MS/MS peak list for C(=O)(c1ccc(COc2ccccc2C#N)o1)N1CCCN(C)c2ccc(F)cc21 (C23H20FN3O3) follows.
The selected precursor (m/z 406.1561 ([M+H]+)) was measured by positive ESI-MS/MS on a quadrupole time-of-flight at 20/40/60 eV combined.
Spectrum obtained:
    Peak m/z    Intensity          ion
     406.157          999 C23H21FN3O3+
     180.107          383   C10H13FN2+
     151.068          226     C8H8FN2+
     198.056          186
     179.063          173    C9H8FN2O+
     288.128          100 C16H17FN2O2+
     226.051           91    C13H8NO3+
     108.022           86
     170.061           84
     287.120           84 C16H16FN2O2+
     179.099           76   C10H12FN2+
     259.095           73
     207.094           62  C11H12FN2O+
     205.079           46  C11H10FN2O+
     148.057           37      C9H7FN+
      80.027           31
